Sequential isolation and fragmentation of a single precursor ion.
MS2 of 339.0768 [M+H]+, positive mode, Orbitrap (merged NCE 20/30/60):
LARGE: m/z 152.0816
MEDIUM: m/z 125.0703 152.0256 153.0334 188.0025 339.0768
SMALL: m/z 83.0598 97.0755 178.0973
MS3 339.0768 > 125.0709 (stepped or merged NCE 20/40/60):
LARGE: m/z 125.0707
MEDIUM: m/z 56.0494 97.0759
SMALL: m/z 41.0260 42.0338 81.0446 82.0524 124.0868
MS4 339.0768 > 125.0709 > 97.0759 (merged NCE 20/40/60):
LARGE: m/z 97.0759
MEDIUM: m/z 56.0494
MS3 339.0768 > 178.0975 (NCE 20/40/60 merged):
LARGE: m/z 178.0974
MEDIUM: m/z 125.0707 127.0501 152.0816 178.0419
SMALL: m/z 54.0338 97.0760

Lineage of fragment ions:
C15H17Cl2N4O+ -(C6H5Cl2N)-> C9H12N3O+
Formula	C15H16Cl2N4O
Smiles	Cn1ccnc(N2CCN(c3cccc(Cl)c3Cl)CC2)c1=O
Name	3-[4-(2,3-dichlorophenyl)piperazin-1-yl]-1-methyl-1,2-dihydropyrazin-2-one
